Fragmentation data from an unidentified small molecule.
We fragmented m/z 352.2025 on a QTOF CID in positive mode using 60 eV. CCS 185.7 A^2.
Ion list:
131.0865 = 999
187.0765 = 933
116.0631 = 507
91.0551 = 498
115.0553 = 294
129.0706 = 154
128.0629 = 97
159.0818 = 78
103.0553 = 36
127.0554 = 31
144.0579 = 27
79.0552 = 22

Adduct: [M+H]+
Precursor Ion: C21H26N3O2+
Formula: C21H25N3O2
Groups: amide, benzene ring, piperidine, furan, pyrazole
Smiles: C(=O)(c1oc2c(C)ccc(C)c2c1C)N1CCC(Cn2cccn2)CC1
Name: 4-[(1H-pyrazol-1-yl)methyl]-1-(3,4,7-trimethyl-1-benzofuran-2-carbonyl)piperidine
